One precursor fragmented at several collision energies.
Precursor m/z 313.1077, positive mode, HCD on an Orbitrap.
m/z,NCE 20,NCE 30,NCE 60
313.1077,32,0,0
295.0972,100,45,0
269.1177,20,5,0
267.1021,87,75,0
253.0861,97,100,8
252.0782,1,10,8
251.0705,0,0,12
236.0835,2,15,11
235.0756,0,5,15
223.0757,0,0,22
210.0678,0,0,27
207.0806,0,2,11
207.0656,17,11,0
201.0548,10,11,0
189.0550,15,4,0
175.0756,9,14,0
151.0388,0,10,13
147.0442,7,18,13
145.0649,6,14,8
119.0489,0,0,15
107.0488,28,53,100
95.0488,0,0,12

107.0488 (C7H7O+) becomes the base peak at high energy, while 295.0972 (C18H15O4+) holds that role at low energy.
Adduct	[M+H]+
Formula	C18H16O5
Class	Methoxyphenols
Smiles	COc1ccc(C2=CC(=O)OC2Cc2ccc(O)cc2)c(O)c1
Name	Puerol B
